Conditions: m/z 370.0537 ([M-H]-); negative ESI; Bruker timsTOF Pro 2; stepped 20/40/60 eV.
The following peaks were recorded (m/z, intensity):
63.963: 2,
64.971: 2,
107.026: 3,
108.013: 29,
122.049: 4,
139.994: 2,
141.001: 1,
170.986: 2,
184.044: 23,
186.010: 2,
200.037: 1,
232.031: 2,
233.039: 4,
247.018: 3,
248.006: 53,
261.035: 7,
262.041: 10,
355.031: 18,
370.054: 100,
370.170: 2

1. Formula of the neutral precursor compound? C14H17N3O5S2
2. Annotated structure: O(C)c1ccc(NS(=O)(=O)c2cccc(S(=O)(=O)N(C)C)c2)cn1
3. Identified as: N3-(6-methoxypyridin-3-yl)-N1,N1-dimethylbenzene-1,3-disulfonamide
